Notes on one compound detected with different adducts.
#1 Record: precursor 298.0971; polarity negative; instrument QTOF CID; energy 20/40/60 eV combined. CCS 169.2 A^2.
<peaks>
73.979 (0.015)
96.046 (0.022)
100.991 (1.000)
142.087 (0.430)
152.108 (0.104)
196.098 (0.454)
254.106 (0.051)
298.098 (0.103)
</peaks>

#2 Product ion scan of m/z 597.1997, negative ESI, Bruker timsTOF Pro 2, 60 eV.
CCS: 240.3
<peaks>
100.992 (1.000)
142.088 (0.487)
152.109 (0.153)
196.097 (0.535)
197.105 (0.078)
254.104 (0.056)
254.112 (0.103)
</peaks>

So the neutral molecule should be 299.1044 from 298.0971 as [M-H]-; 299.1035 from 597.1997 as [2M-H]-.
{"formula": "C13H18ClN3O3", "fragments": "from the [M-H]- precursor, 254.106 C12H17ClN3O-, 196.098 C10H14NO3-, 152.108 C9H14NO-, 142.087 C7H12NO2-, 100.991 C3H2ClN2-", "smiles": "CC1CCC(C(=O)O)CN1C(=O)CCn1cc(Cl)cn1"}
